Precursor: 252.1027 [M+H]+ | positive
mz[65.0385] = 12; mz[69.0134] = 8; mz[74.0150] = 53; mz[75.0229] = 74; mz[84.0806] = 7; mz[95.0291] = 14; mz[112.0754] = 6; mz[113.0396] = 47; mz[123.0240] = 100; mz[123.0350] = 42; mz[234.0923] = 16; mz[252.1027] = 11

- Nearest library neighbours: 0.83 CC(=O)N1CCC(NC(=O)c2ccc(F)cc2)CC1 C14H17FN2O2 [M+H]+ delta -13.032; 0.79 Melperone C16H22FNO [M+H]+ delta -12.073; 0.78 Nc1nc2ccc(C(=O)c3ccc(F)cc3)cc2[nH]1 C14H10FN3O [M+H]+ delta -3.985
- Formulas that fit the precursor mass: C13H14FNO3 (-1.4 ppm), C7H15FN5O2P (+2.7 ppm), C16H13NO2 (+3.2 ppm), C6H14FN7OS (-4.1 ppm); 10 CHNOPSFCl formulas within 5 ppm
- Determine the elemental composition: C13H14FNO3
- Key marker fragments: 84.0806 = tetrahydropyridinium (piperidine type)
- Tentative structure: O=C(O)C1CCCN(C(=O)c2ccc(F)cc2)C1
- MS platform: Orbitrap ID-X, MSn scans merged into one pseudo-MS2
- Energy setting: NCE 20/30/40/60 merged
